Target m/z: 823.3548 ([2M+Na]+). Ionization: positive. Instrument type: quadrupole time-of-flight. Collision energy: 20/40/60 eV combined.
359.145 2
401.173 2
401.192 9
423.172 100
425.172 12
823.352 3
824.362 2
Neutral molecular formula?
C22H28N2O3S
